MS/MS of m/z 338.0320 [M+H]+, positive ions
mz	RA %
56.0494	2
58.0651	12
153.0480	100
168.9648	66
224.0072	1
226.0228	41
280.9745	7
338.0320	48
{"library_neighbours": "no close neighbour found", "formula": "C14H16BrN3S", "precursor_ion": "C14H17BrN3S+", "fragments": "226.0228 C10H13BrN+, 168.9648 C7H6Br+, 153.0480 C7H9N2S+, 58.0651 C3H8N+", "groups": "secondary amine, thioether, benzene ring, pyrimidine, aryl bromide", "smiles": "Brc1ccc(CNCCCSc2ncccn2)cc1", "instrument": "Orbitrap ID-X", "collision_energy": "20% (normalized)"}
